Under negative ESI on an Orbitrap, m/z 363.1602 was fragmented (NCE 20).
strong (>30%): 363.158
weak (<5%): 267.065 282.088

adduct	[M-H]-
formula	C23H24O4
rdbe	12
class	Benzophenones
np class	Polyketides / Phloroglucinols / Acyl phloroglucinols
name	Clusiacyclol A
smiles	CC12CCC3C1C(c1c(cc(O)c(C(=O)c4ccccc4)c1O)O2)C3(C)C
reported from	Clusia multiflora
